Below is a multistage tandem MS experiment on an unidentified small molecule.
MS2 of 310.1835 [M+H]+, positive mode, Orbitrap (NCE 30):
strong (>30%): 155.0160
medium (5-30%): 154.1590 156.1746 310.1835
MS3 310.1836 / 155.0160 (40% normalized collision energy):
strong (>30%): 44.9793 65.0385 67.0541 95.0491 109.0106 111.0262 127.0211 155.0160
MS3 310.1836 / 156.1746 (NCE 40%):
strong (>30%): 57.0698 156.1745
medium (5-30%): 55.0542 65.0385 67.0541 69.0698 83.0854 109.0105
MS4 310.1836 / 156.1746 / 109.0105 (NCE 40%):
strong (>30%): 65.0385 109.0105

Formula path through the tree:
C17H28NO2S+, minus C10H21N gives C7H7O2S+
C17H28NO2S+, minus C7H6O2S gives C10H22N+
Formula: C17H27NO2S
Smiles: Cc1sc(C(=O)O)cc1CN1CCCC(C(C)(C)C)CC1
